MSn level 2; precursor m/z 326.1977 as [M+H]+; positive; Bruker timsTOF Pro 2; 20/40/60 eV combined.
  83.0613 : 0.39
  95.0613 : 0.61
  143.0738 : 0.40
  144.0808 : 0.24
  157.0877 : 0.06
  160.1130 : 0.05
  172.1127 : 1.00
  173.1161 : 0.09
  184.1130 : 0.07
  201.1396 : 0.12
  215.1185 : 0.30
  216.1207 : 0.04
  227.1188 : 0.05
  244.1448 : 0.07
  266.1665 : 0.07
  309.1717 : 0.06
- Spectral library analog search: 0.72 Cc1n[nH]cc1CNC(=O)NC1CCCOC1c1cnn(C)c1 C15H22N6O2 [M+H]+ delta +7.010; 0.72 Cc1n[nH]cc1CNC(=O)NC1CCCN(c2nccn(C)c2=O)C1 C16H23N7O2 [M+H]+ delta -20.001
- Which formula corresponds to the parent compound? C18H23N5O
- Which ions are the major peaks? 244.1448 C14H18N3O+; 215.1185 C13H15N2O+; 172.1127 C12H14N+; 157.0877 C11H11N+; 144.0808 C10H10N+; 143.0738 C10H9N+; 95.0613 C5H7N2+; 83.0613 C4H7N2+
- Inferred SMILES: c1(CCNC(=O)NCc2cnn(C)c2)c[nH]c2c(CC)cccc12
